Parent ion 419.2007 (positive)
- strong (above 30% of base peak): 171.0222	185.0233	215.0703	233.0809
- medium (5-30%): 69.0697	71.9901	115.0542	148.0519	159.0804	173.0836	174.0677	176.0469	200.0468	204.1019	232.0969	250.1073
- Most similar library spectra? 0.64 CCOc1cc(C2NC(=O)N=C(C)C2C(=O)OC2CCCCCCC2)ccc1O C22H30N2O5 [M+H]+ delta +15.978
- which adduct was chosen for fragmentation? [M+H]+
- Which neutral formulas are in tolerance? C15H30N8O2S2 (+0.3 ppm), C17H33F2O7P (+0.5 ppm), C22H30N2O4S (+1.9 ppm), C13H35N6O3PS2 (-3.7 ppm); 67 CHNOPSFCl formulas within 5 ppm
- Elemental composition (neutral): C22H30N2O4S
- MS2 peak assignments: 250.1073 C13H16NO4+, 233.0809 C13H13O4+, 232.0969 C13H14NO3+, 215.0703 C13H11O3+, 171.0222 C6H7N2O2S+
- Any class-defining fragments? 69.0697 = prenyl cation
- Best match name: 3,4-dimethylcyclohexyl 4-(2,5-dimethoxyphenyl)-6-methyl-2-thioxo-1,2,3,4-tetrahydropyrimidine-5-carboxylate
- SMILES: COc1ccc(OC)c(C2NC(=S)NC(C)=C2C(=O)OC2CCC(C)C(C)C2)c1
- Instrument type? Orbitrap ID-X, MSn scans merged into one pseudo-MS2
- Which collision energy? NCE 20/30/40/60 merged
